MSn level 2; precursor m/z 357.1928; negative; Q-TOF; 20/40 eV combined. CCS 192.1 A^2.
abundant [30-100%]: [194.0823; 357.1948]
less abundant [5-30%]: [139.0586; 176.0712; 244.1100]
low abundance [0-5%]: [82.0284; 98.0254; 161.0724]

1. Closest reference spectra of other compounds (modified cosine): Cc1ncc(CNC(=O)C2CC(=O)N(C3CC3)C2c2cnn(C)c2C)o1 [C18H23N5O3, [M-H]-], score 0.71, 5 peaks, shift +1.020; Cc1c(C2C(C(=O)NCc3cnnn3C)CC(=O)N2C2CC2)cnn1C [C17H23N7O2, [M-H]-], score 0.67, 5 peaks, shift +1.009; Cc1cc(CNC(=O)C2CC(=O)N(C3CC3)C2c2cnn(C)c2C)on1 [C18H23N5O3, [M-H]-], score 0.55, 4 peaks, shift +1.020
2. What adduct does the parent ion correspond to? [M-H]-
3. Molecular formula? C19H26N4O3
4. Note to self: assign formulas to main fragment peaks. 244.1100 C13H14N3O2-, 194.0823 C10H12NO3-, 176.0712 C10H10NO2-
5. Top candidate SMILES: C(=O)(NCC1=CCCOC1)C1CC(=O)N(C2CC2)C1c1cnn(C)c1C
